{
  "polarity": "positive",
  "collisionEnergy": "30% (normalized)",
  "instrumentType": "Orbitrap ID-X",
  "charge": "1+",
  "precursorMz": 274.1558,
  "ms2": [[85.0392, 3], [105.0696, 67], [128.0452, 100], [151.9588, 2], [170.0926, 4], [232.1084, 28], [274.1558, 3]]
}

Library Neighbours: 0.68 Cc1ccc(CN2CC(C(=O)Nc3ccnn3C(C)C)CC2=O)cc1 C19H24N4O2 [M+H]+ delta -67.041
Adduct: [M+H]+
Formula: C15H19N3O2
Smiles: C(C)(C)n1c(=O)cc(NC(C)c2ccccc2)[nH]c1=O
Name: Mavacamten
